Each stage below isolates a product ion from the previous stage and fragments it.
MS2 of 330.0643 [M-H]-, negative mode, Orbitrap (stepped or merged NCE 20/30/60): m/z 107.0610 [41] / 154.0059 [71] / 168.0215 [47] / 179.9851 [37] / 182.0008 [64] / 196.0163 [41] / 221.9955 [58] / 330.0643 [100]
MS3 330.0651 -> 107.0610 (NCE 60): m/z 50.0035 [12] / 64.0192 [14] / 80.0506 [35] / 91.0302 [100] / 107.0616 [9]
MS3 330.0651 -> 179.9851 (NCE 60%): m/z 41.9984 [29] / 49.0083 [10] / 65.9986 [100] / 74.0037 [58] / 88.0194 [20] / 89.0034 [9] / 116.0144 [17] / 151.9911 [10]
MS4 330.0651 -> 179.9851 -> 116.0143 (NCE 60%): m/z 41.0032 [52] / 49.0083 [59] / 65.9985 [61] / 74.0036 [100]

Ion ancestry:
C16H13ClN3O3- -(C10H6ClNO3)-> C6H7N2-
C16H13ClN3O3- -(C8H10N2O)-> C8H3ClNO2- -(CHClO)-> C7H2NO-
{"formula": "C16H14ClN3O3", "smiles": "Cc1ccncc1NC(=O)CN1C(=O)COc2ccc(Cl)cc21"}
